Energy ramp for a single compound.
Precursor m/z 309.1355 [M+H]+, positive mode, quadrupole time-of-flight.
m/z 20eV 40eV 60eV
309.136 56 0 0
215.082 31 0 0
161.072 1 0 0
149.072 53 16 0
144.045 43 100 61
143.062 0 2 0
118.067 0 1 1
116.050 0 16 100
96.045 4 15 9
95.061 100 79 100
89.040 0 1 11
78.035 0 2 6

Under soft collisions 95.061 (C5H7N2+) leads; under hard collisions 116.050 (C8H6N+) leads.
Empirical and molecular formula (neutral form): C17H16N4O2
Structure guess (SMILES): O=C(CCNC(=O)c1ccc2[nH]ccc2c1)Nc1ccncc1
